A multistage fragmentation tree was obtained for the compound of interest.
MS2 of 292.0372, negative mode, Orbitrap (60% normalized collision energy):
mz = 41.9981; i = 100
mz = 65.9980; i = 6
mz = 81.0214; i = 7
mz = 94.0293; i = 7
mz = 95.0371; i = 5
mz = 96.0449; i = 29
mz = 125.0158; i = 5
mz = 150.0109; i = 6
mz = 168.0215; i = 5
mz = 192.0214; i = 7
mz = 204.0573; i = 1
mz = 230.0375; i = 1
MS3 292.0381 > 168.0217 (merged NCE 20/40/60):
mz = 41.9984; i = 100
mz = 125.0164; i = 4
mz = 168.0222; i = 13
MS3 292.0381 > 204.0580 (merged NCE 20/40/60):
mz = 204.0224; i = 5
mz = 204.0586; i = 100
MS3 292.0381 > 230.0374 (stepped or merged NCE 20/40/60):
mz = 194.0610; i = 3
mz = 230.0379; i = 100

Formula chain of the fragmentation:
C14H11ClNO4- -(C6H4O3)-> C8H7ClNO-
C14H11ClNO4- -(C2O4)-> C12H11ClN-
C14H11ClNO4- -(CH2O3)-> C13H9ClNO-
1. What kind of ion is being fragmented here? [M-H]-
2. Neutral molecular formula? C14H12ClNO4
3. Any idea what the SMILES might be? Cc1cc(Cl)ccc1C(=O)NCc1ccc(C(=O)O)o1
4. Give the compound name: 5-{[(4-chloro-2-methylphenyl)formamido]methyl}furan-2-carboxylic acid
